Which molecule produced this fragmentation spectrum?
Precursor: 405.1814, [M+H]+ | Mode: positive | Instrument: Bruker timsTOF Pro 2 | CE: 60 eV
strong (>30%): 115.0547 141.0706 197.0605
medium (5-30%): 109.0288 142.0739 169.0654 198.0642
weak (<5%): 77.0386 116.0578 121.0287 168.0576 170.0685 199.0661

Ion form [M+H]+; neutral M computed as 405.1814 - 1.0073 = 404.1741.
Note: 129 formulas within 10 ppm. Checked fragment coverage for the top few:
C17H24N8O2S -0.4 ppm, 93%
C24H24N2O4 +1.3 ppm, 97%
C21H25FN2O5 -1.6 ppm, 97%
C12H27F2N6O5P -1.8 ppm, 77%
C22H29O5P -2.8 ppm, 88%
Fragment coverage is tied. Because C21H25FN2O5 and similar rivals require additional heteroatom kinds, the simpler C24H24N2O4 is chosen (+1.3 ppm; RDBE 14).
Peak-by-peak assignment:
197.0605 C13H9O2+, loss of C11H16N2O2
169.0654 C12H9O+, loss of C12H16N2O3
168.0576 C12H8O+, loss of C12H17N2O3
141.0706 C11H9+, loss of C13H16N2O4
109.0288 C6H5O2+, loss of C18H20N2O2
Fragments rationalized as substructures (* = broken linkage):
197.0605 *C(=O)c1ccc(Oc2ccccc2)cc1
169.0654 *c1ccc(Oc2ccccc2)cc1
168.0576 *c1ccc(Oc2ccccc2)cc1
109.0288 *C(=O)c1ccoc1C
Correct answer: Cc1occc1C(=O)NC1CCN(C(=O)c2ccc(Oc3ccccc3)cc2)CC1 with formula C24H24N2O4
